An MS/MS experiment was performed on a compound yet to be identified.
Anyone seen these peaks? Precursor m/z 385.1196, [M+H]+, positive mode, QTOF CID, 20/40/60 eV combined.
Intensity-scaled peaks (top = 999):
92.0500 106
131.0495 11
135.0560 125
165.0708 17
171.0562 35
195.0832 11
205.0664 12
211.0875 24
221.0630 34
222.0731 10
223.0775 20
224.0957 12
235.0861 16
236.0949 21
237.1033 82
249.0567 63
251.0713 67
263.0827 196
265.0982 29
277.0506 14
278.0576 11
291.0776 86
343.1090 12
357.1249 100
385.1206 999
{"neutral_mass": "384.1110", "precursor_ion": "C23H17N2O4+", "fragments": "357.1249 C22H17N2O3+; 291.0776 C17H11N2O3+; 263.0827 C16H11N2O2+; 135.0560 C7H7N2O+; 92.0500 C6H6N+", "neutral_losses": "CO (carbon monoxide) to 357.1249", "formula": "C23H16N2O4", "rdbe": "17", "groups": "lactam, phenol, benzene ring, pyridine", "name": "1-(3-hydroxyphenyl)-2-(5-methylpyridin-2-yl)-1H,2H,3H,9H-chromeno[2,3-c]pyrrole-3,9-dione", "smiles": "Cc1ccc(N2C(=O)c3oc4ccccc4c(=O)c3C2c2cccc(O)c2)nc1"}
